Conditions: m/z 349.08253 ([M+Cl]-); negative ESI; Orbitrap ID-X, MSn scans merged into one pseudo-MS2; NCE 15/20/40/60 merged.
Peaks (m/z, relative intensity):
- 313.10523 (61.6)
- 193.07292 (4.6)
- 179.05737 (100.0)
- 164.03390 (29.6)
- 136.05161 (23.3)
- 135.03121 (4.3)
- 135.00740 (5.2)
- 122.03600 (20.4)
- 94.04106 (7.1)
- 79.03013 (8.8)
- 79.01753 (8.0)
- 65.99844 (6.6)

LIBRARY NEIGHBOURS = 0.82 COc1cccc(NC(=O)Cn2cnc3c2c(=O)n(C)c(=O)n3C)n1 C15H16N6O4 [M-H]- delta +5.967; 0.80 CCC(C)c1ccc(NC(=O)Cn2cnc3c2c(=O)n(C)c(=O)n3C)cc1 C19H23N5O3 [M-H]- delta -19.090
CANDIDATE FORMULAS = C22H18S (+0.7 ppm), C13H22Cl2F2N2 (+1.0 ppm), C14H14N6O3 (+1.2 ppm), C13H24ClFO3S (+4.0 ppm); 27 CHNOPSFCl formulas within 5 ppm
FORMULA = C14H14N6O3
FRAGMENTS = 313.10523 C14H13N6O3-; 193.07292 C8H9N4O2-; 179.05737 C7H7N4O2-; 135.03121 C5H3N4O-
GROUPS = amide, pyridine, imidazole, pyrimidine
SMILES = Cn1c(=O)c2c(ncn2CC(=O)Nc2ccncc2)n(C)c1=O
NAME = 2-(1,3-dimethyl-2,6-dioxo-1,2,3,6-tetrahydro-7H-purin-7-yl)-N-(4-pyridinyl)acetamide
